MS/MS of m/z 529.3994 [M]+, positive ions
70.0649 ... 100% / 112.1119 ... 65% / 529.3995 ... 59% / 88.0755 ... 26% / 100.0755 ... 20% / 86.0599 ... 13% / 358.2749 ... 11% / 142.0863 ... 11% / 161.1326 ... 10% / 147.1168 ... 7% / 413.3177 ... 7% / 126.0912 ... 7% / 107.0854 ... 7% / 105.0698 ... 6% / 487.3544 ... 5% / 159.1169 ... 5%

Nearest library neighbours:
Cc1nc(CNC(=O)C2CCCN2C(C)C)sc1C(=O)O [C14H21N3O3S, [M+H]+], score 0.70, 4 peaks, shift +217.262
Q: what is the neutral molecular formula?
C32H53N2O4+
Parent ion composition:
C32H53N2O4+
What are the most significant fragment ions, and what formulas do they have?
112.1119 C7H14N+; 100.0755 C5H10NO+; 88.0755 C4H10NO+; 86.0599 C4H8NO+; 70.0649 C4H8N+
Structural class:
Lipids and lipid-like molecules > Steroids and steroid derivatives > Steroid esters
Which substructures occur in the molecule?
ester; alcohol; tertiary amine; quaternary ammonium; morpholine; pyrrolidine; steroid-type tetracycle
Top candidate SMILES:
C=CC[N+]1(C2CC3C4CCC5CC(O)C(N6CCOCC6)CC5(C)C4CCC3(C)C2OC(C)=O)CCCC1
What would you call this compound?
Rocuronium
MS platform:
Orbitrap ID-X
Collision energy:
merged NCE 15/20/60
